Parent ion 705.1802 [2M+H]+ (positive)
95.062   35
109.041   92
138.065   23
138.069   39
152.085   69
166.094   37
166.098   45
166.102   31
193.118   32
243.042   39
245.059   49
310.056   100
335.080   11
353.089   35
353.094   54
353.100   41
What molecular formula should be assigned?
C16H18Cl2N4O
Looking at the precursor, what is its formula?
C32H37Cl4N8O2+
Predicted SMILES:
Cc1cc(C(=O)N2CCCN(c3ccc(Cl)c(Cl)c3)CC2)n[nH]1
Instrument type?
Bruker timsTOF Pro 2
Energy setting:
60 eV
Collision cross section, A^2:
235.3
